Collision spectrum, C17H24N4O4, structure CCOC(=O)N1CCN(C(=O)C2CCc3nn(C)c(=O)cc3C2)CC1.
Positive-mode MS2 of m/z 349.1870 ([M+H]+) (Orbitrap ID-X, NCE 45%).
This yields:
mz	87.0914	113.0707	135.0915	159.1126	163.0864	191.0814	349.1872
RelativeIntensity	0.08	0.21	0.16	0.21	1.00	0.12	0.08
